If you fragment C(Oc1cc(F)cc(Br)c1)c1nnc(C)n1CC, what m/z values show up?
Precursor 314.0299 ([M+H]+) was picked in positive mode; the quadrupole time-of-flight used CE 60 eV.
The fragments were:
Tall, >30%: [97.064, 124.087 [C6H10N3+]]
Medium, 5-30%: [110.071 [C5H8N3+]]
Short, <5%: [68.050, 96.056 [C4H6N3+]]
Collision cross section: 165.4
